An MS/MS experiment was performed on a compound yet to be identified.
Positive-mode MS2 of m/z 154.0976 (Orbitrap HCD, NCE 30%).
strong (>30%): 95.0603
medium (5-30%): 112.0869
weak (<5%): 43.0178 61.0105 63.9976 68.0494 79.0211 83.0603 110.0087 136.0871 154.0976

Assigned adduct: [M+H]+. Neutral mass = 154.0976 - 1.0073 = 153.0903 Da.
Formula: C7H11N3O | error +0.7 ppm | RDBE 4 | only hit within 5 ppm
Interpretation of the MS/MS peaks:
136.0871 C7H10N3+, loss of water (H2O)
112.0869 C5H10N3+, loss of ketene (C2H2O)
95.0603 C5H7N2+, loss of C2H5NO
Interpreted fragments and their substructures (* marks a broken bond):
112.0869 *NCCc1cnc[nH]1
95.0603 *CCc1cnc[nH]1
Predicted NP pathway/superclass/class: Alkaloids; Histidine alkaloids
It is N-Acetylhistamine, C7H11N3O; SMILES string n1c[nH]c(CCNC(C)=O)c1.
